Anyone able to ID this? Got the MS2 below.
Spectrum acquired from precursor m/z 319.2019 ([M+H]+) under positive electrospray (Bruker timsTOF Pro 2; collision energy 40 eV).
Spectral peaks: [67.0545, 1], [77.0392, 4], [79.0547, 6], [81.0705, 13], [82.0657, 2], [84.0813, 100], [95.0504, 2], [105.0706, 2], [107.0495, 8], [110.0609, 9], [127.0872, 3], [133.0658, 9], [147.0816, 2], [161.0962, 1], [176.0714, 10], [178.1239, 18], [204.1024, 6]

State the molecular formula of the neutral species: C18H26N2O3. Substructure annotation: alcohol, urea, benzene ring, piperidine. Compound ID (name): 4-phenoxy-N-[(1r,4r)-4-hydroxycyclohexyl]piperidine-1-carboxamide. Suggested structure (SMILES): O=C(NC1CCC(O)CC1)N1CCC(Oc2ccccc2)CC1.
